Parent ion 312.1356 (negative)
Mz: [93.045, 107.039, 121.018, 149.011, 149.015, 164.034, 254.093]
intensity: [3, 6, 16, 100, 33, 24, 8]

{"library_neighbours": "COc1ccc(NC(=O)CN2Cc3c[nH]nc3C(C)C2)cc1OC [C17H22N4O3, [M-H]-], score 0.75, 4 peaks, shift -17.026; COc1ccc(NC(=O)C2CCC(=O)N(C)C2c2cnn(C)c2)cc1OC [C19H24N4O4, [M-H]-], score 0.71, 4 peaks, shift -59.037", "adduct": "[M-H]-", "formula": "C17H19N3O3", "smiles": "COc1cc(NC(=O)c2ccc(NC3CC3)nc2)cc(OC)c1", "instrument": "Bruker timsTOF Pro 2", "collision_energy": "60 eV", "ccs": "186.0"}
